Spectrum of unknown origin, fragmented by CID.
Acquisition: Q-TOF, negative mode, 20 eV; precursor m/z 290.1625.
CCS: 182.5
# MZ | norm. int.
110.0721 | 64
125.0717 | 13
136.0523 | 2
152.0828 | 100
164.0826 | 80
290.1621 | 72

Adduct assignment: [M-H]-. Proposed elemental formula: C14H21N5O2. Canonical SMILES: CCCc1noc(CCCC(=O)Nc2cc(CC)n[nH]2)n1.
